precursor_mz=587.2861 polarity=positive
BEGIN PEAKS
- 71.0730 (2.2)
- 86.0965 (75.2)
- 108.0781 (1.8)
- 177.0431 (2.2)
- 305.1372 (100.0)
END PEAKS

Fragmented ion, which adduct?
[2M+Na]+
Which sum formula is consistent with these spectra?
C16H18N4O
Which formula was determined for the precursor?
C32H36N8NaO2+
Fragmentation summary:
305.1372 C16H18N4NaO+, 86.0965 C5H12N+
Does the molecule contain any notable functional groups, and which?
tertiary amine, benzene ring, pyridine
Tentative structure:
CCC(c1nc(-c2nccc3ccccc23)no1)N(C)C
MS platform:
Bruker timsTOF Pro 2
Which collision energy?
stepped 20/40/60 eV
Collision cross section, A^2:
238.8
